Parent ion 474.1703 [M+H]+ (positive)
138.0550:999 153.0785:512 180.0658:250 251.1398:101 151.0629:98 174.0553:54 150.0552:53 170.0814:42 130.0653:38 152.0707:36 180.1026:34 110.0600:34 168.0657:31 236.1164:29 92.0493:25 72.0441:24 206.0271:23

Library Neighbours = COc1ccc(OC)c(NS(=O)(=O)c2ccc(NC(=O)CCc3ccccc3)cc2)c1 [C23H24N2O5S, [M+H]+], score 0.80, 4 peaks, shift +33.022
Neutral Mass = 473.1621
Candidate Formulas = C18H30F2NO9P (+0.8 ppm), C18H28ClF4N5OS (-1.9 ppm), C23H27N3O6S (+2.0 ppm), C19H27N3O11 (-3.2 ppm); 133 CHNOPSFCl formulas within 5 ppm
Formula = C23H27N3O6S
Precursor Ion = C23H28N3O6S+
Name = N,N-diethyl-3,4-dimethoxy-5-{[(4-methyl-2-oxo-1,2-dihydroquinolin-6-yl)sulfonyl]amino}benzamide
Smiles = CCN(CC)C(=O)c1cc(NS(=O)(=O)c2ccc3[nH]c(=O)cc(C)c3c2)c(OC)c(OC)c1
Instrument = Orbitrap ID-X
Collision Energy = 60% (normalized)
